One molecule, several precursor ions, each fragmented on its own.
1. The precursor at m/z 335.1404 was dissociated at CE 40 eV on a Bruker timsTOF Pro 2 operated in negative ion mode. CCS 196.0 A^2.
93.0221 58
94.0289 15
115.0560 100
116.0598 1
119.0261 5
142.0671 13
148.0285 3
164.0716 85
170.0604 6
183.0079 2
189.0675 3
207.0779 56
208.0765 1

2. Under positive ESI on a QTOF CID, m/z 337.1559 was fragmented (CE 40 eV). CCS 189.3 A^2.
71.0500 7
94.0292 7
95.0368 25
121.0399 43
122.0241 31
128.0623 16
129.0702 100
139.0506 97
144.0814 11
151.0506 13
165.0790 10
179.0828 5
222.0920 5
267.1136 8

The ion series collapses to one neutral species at 336.1477 from 335.1404 as [M-H]-; 336.1486 from 337.1559 as [M+H]+.
{"formula": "C20H20N2O3", "fragments": "from the [M-H]- precursor, 207.0779 C10H11N2O3-; 164.0716 C9H10NO2-; 142.0671 C10H8N-; 115.0560 C9H7-; 93.0221 C5H3NO-", "smiles": "O=C(NC1C2Cc3ccccc3C21)c1ccnc(OC2CCOC2)c1"}
